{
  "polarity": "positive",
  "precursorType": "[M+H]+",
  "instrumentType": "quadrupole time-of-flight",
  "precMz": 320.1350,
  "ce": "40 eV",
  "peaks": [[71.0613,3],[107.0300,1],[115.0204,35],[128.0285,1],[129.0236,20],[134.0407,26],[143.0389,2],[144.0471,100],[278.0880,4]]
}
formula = C15H18FN5S
fragments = 278.0880 C12H13FN5S+; 144.0471 C4H8N4S+; 134.0407 C8H5FN+
neutral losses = C3H6 (propene) to 278.0880
groups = nitrile, thioether, benzene ring, aryl fluoride
smiles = CC(C)n1c(SCc2cc(C#N)ccc2F)nnc1N(C)C
